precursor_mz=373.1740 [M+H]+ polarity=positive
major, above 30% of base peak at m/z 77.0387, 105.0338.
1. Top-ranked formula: C18H23F3N2O3
2. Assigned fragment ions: 105.0338 C7H5O+, 77.0387 C6H5+
3. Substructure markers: 105.0338 = benzoyl; 77.0387 = phenyl
4. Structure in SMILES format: CCC(NC(=O)C1CCCN(C(=O)c2ccccc2)C1)C(O)C(F)(F)F
5. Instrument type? Bruker timsTOF Pro 2
6. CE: 60 eV
7. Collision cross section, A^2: 181.8
